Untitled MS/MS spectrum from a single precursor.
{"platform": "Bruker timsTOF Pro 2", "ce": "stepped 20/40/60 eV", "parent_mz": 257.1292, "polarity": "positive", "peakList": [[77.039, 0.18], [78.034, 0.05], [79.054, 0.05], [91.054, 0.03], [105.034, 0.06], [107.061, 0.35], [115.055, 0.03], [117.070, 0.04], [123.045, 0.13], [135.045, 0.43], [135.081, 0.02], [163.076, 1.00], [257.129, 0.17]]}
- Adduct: [M+H]+
- Neutral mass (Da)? 256.1212
- Annotation, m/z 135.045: C8H7O2+
- Determine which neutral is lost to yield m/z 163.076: C5H6N2
- Marker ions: 91.054 = benzyl/tropylium, 77.039 = phenyl
- Candidate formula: C15H16N2O2
- Count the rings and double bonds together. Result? 9
- functional_groups: aniline nitrogen; benzene ring; pyridine
- Which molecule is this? N-[(3,4-dihydro-2H-1,5-benzodioxepin-7-yl)methyl]pyridin-2-amine
- What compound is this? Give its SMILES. N(Cc1ccc2c(c1)OCCCO2)c1ccccn1
